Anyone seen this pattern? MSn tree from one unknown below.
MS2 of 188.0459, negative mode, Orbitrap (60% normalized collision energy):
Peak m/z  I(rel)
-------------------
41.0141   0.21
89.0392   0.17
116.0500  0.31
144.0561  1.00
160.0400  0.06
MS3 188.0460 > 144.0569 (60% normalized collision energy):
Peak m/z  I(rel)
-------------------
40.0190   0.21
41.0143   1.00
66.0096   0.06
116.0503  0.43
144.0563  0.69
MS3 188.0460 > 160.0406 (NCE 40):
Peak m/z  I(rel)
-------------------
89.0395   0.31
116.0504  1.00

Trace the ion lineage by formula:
C9H6N3O2- -(CO2)-> C8H6N3-
C9H6N3O2- -(N2)-> C9H6NO2-
{"adduct": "[M-H]-", "formula": "C9H7N3O2", "smiles": "O=C(O)c1ccc(-c2ncn[nH]2)cc1"}
